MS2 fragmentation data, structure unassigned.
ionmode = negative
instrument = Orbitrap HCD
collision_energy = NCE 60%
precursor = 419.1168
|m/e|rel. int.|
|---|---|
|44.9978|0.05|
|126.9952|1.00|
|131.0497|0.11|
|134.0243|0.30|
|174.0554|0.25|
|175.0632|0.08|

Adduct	[M-H]-
Neutral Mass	420.1241
Formula	C24H21ClN2O3
Rdbe	15
Name	AMPK activator 4
Smiles	CC(C)(Oc1ccc(Cl)cc1)C(=O)Nc1ccc(OCc2ccc(C#N)cc2)cc1
